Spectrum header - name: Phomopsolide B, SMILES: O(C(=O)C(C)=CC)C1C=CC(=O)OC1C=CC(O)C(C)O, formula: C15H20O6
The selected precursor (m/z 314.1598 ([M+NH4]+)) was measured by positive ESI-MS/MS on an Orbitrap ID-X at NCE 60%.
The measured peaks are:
43.0178:17[C2H3O+] 45.0333:6[C2H5O+] 55.0540:81[C4H7+] 79.0539:100[C6H7+] 81.0696:9[C6H9+] 83.0488:23[C5H7O+] 91.0539:51[C7H7+] 95.0488:42[C6H7O+] 105.0696:12[C8H9+] 107.0488:33[C7H7O+] 119.0489:52[C8H7O+]
